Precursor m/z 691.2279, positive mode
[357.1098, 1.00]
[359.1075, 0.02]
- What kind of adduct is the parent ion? [2M+Na]+
- Molecular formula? C16H19ClN4O2
- Which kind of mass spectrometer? Bruker timsTOF Pro 2
- CE: 40 eV
- Collision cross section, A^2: 250.1
